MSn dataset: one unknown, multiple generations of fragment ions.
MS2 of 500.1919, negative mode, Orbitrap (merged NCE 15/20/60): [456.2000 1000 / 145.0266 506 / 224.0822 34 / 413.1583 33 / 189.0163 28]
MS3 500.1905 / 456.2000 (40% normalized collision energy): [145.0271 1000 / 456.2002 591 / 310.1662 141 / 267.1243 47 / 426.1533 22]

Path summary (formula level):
C25H25F3N5O3-, minus CO2 gives C24H25F3N5O-
1. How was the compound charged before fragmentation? [M-H]-
2. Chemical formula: C25H26F3N5O3
3. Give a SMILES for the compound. CN(C)c1nc(Cc2ccc(NC(=O)c3ccc(C(F)(F)F)cc3)cc2)nc(N(C)C)c1CC(=O)O
